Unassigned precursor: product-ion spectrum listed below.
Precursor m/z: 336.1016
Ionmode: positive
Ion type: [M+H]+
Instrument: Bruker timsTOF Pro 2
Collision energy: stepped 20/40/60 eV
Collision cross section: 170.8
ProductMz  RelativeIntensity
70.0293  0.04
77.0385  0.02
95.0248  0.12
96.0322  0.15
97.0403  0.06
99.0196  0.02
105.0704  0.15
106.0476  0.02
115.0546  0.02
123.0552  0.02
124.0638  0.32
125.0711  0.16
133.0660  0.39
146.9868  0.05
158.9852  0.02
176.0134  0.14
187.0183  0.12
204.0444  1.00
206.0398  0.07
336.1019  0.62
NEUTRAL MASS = 335.0940
FRAGMENTS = 133.0660 C9H9O+; 125.0711 C6H9N2O+; 124.0638 C6H8N2O+; 105.0704 C8H9+; 96.0322 C4H4N2O+
FORMULA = C15H17N3O4S
RDBE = 9
GROUPS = phenol, sulfonamide, benzene ring, pyrazole
SMILES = n12ncc(S(=O)(=O)NC3CCc4c(O)cccc43)c1OCCC2
NAME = N-(4-hydroxy-2,3-dihydro-1H-inden-1-yl)-5H,6H,7H-pyrazolo[3,2-b][1,3]oxazine-3-sulfonamide
